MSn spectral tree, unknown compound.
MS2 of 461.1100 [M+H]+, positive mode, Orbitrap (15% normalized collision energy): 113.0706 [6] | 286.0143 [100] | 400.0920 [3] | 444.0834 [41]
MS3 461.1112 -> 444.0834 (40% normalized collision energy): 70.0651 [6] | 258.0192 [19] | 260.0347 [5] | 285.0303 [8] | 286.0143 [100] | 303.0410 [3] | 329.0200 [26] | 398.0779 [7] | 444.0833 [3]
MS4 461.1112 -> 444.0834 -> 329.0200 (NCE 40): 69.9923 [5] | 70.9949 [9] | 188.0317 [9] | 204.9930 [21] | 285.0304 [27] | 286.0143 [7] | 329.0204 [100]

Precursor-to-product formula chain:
C18H20F3N4O5S+ -(H3N)-> C18H17F3N3O5S+ -(C5H9NO2)-> C13H8F3N2O3S+
MolecularFormula: C18H19F3N4O5S. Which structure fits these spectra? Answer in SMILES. Cc1nc(-c2ccc(OC(F)(F)F)cc2)sc1C(=O)NC(CCCNC(N)=O)C(=O)O.
